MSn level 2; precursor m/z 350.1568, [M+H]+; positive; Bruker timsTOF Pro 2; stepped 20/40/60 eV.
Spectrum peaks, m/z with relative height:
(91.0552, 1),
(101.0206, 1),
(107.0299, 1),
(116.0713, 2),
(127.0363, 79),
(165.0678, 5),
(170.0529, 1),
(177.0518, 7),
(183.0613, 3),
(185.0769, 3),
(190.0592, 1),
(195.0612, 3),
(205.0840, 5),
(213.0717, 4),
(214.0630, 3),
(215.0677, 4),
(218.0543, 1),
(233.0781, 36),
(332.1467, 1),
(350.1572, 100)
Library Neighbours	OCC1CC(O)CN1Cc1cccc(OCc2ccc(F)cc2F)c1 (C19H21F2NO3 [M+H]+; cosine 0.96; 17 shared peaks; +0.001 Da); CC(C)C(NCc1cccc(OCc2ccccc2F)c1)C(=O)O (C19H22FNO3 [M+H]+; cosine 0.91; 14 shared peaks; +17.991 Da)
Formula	C19H21F2NO3
Precursor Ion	C19H22F2NO3+
Smiles	OCC1CN(Cc2cccc(OCc3ccc(F)cc3F)c2)CC1O
